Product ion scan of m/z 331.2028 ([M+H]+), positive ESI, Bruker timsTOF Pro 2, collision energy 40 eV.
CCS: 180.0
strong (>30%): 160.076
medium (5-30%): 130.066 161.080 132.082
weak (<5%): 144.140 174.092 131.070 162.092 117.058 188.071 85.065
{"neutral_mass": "330.1943", "precursor_ion": "C19H27N2O3+", "fragments": "160.076 C10H10NO+; 144.140 C8H18NO+; 132.082 C9H10N+; 130.066 C9H8N+", "diagnostic_ions": "130.066 = indolylmethyl (quinolinium)", "formula": "C19H26N2O3", "rdbe": "8", "groups": "amide; methoxy; benzene ring; indole", "smiles": "COc1cccc2[nH]cc(CC(=O)N(C(C)C)C3CCOCC3)c12"}
